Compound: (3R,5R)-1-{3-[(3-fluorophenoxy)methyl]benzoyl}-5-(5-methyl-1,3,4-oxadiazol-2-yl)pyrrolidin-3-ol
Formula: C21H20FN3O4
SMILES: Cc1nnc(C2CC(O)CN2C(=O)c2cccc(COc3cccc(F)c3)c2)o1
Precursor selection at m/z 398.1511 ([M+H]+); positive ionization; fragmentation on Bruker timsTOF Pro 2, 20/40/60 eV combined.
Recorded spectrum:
above 30% of base peak at m/z 90.047; 118.042; 229.066 [C14H10FO2+].
5-30% at m/z 68.049 [C4H6N+]; 89.039 [C7H5+]; 160.040 [C9H6NO2+]; 202.087 [C12H12NO2+]; 286.119 [C15H16N3O3+]; 314.119 [C18H17FNO3+]; 398.152 [C21H21FN3O4+].
below 5% at m/z 85.040 [C3H5N2O+]; 135.044 [C8H7O2+]; 153.070 [C12H9+].
